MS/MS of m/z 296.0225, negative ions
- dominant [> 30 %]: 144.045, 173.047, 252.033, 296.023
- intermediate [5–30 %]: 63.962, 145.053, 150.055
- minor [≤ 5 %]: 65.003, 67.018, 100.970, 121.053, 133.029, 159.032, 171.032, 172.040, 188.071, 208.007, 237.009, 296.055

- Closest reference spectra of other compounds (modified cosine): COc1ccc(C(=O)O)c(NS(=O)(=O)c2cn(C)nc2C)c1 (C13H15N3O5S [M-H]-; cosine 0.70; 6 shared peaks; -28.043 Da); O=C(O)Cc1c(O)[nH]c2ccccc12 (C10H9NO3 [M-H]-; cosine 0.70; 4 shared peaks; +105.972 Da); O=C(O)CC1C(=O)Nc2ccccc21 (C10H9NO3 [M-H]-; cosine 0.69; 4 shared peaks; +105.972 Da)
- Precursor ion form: [M-H]-
- State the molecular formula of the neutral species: C12H11NO6S
- Observed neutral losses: CO2 (carbon dioxide) to 252.033
- Proposed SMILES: COc1ccc(C(=O)O)c(NS(=O)(=O)c2ccoc2)c1
- Compound: 2-(furan-3-sulfonamido)-4-methoxybenzoic acid
- Which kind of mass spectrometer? Orbitrap ID-X
- Collision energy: stepped or merged NCE 20/30/60
